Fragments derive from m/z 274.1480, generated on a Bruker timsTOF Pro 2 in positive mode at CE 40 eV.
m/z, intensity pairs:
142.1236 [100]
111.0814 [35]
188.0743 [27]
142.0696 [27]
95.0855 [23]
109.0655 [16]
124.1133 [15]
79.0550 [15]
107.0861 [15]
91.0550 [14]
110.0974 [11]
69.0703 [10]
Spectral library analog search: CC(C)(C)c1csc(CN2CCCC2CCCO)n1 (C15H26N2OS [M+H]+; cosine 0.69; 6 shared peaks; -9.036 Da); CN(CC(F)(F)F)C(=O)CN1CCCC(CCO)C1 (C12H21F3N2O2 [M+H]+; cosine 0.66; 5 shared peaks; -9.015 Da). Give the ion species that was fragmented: [M+H]+. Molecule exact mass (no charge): 273.1399. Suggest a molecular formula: C13H23NO3S. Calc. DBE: 3. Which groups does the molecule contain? sulfonamide, pyrrolidine. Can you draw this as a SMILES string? C1OCC2C1C(C)(C)CN2S(=O)(=O)CC1CCC1.
